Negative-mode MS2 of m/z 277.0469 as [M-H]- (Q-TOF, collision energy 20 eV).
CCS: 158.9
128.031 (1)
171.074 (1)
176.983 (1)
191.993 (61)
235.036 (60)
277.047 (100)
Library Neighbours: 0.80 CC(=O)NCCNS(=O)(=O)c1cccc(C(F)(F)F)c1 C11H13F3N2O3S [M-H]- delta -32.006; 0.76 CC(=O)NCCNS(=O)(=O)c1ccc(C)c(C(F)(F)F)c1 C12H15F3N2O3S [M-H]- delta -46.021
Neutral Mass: 278.0537
Formula: C10H12F2N2O3S
Fragments: 235.036 C8H9F2N2O2S-, 191.993 C6H4F2NO2S-
Smiles: CC(=O)NCCNS(=O)(=O)c1ccc(F)c(F)c1
Name: N-[2-(3,4-difluorobenzenesulfonamido)ethyl]acetamide
